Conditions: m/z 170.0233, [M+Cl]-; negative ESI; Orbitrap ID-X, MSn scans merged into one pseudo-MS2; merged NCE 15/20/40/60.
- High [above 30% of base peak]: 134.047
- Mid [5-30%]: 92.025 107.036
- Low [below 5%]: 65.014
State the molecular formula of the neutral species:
C5H5N5
Are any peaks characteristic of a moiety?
134.047 = deprotonated adenine
What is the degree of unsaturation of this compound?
6
What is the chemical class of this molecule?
Purines and purine derivatives
Biosynthetic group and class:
Alkaloids / Pseudoalkaloids
Name:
adenine
Predicted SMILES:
Nc1ncnc2nc[nH]c12
Which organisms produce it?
Homo sapiens, Escherichia coli, Caenorhabditis elegans and others
